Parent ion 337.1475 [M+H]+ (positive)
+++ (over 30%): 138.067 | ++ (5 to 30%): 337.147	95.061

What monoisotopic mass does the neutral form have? 336.1398. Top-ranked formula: C16H18F2N4O2. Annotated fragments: 95.061 C5H7N2+. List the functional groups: urea, benzene ring, morpholine, imidazole, aryl fluoride. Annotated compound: 2-(3,4-difluorophenyl)-N-[(1-methyl-1H-imidazol-2-yl)methyl]morpholine-4-carboxamide. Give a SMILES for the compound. Cn1ccnc1CNC(=O)N1CCOC(c2ccc(F)c(F)c2)C1. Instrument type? Bruker timsTOF Pro 2. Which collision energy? 20 eV. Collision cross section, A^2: 175.8.
